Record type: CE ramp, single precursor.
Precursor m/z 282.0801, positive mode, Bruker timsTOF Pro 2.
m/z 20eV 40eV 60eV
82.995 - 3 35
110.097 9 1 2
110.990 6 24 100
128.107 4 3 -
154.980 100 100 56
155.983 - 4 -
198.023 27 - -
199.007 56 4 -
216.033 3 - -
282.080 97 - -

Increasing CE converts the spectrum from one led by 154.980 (C6H3O3S+) to one led by 110.990 (C5H3OS+).
{"adduct": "[M+H]+", "fragments": "199.007 C8H7O4S+, 198.023 C8H8NO3S+, 154.980 C6H3O3S+, 110.990 C5H3OS+, 82.995 C4H3S+", "formula": "C13H15NO4S", "smiles": "s1c(C(=O)O)ccc1C(=O)N1CCOC2CCCC21"}
